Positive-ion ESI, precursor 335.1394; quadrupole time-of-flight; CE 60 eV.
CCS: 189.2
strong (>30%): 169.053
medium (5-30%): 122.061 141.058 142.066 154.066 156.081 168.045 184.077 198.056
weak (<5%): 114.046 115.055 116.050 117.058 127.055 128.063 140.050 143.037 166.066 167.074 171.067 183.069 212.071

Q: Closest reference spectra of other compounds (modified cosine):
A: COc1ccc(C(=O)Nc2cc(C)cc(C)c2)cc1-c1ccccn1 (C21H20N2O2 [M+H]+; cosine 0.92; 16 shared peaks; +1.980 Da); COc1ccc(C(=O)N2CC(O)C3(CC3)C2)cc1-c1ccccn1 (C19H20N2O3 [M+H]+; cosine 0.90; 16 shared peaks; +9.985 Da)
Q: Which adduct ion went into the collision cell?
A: [M+H]+
Q: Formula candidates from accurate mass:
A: C20H18N2O3 (+1.1 ppm), C13H24ClN4O2P (-1.2 ppm), C19H23ClO3 (-4.3 ppm), C8H24FN6O3PS (-9.3 ppm); 65 CHNOPSFCl formulas within 10 ppm
Q: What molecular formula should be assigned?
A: C20H18N2O3
Q: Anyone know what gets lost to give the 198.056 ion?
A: C8H11NO
Q: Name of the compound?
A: N-(4-hydroxy-3-methylphenyl)-4-methoxy-3-(pyridin-2-yl)benzamide
Q: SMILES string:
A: COc1ccc(C(=O)Nc2ccc(O)c(C)c2)cc1-c1ccccn1
